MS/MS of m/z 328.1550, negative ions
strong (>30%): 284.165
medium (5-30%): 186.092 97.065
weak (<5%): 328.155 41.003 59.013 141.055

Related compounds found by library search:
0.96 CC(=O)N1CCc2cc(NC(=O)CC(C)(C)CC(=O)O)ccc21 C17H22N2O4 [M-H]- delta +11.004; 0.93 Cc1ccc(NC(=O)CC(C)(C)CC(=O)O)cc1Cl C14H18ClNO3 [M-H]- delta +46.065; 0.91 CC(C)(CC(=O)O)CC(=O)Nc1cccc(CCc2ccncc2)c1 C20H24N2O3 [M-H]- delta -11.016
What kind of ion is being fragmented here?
[M-H]-
Possible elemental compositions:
C11H27N3O6S (+0.7 ppm), C19H23NO4 (-1.3 ppm), C10H25FN5O4P (-1.6 ppm), C16H24FNO5 (-4.8 ppm), C12H20F5N5 (-4.9 ppm); 20 CHNOPSFCl formulas within 5 ppm
What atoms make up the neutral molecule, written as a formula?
C19H23NO4
Parent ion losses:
CO2 (carbon dioxide) to 284.165
Q: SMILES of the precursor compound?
CC(C)(CC(=O)O)CC(=O)Nc1ccc2oc3c(c2c1)CCCC3
Instrument:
Orbitrap ID-X
Which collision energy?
NCE 45
